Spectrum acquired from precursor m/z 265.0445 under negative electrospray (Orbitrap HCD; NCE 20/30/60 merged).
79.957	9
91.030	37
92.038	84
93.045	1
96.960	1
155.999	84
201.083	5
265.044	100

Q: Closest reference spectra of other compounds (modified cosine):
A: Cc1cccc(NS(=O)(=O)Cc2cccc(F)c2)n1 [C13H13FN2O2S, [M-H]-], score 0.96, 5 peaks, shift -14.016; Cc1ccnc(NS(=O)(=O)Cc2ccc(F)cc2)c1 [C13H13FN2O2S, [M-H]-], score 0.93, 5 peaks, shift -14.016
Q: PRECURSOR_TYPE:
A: [M-H]-
Q: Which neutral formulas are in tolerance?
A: C10H13F2O4P (-0.7 ppm), C6H14Cl2F2N4O (+1.9 ppm), C12H11FN2O2S (-2.8 ppm), C13H15O2PS (-4.7 ppm), C7H14F3O5P (-5.0 ppm); 18 CHNOPSFCl formulas within 5 ppm
Q: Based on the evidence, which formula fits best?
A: C12H11FN2O2S
Q: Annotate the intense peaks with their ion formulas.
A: 155.999 C5H4N2O2S-; 92.038 C5H4N2-; 91.030 C5H3N2-
Q: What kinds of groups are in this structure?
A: sulfonamide, benzene ring, pyridine, aryl fluoride
Q: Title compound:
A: 1-(4-fluorophenyl)-N-(pyridin-3-yl)methanesulfonamide
Q: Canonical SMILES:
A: O=S(=O)(Cc1ccc(F)cc1)Nc1cccnc1
